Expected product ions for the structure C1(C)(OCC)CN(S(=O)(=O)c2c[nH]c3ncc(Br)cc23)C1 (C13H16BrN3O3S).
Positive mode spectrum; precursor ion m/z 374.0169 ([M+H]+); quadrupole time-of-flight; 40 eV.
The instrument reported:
Low abundance (≤ 5 %) at m/z 145.0603	194.9569	223.9832.
Less abundant (5–30 %) at m/z 114.0916 [C6H12NO+]	118.0522 [C7H6N2+]	210.9500	212.9656	258.9178 [C7H4BrN2O2S+]	260.9322 [C7H6BrN2O2S+]	287.9443 [C8H7BrN3O2S+]	374.0167 [C13H17BrN3O3S+].
Abundant (> 30 %) at m/z 195.9636 [C7H5BrN2+].
Ion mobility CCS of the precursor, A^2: 180.7
